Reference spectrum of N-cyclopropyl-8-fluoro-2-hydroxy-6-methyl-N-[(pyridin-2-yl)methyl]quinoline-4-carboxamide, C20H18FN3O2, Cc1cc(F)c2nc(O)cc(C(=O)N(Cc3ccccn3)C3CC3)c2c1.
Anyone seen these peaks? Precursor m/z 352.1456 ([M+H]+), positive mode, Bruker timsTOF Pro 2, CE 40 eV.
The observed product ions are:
# tall (above 30% of base peak)
148.056 / 176.051
# medium (5-30%)
92.050 / 93.058 / 204.046 / 216.082
# short (below 5%)
198.072 / 206.098 / 231.094 / 242.086 / 244.078
Collision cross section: 185.9
